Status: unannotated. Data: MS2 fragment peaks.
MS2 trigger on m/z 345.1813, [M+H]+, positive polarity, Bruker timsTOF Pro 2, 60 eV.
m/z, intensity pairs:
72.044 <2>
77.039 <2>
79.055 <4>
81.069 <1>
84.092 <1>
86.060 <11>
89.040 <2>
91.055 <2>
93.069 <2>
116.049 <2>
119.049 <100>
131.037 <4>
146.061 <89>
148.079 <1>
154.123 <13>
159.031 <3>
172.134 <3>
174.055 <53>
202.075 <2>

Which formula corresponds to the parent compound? C19H24N2O4
SMILES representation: C1(O)CCCC1C1COCCN1C(=O)c1cc2cc(OC)ccc2[nH]1
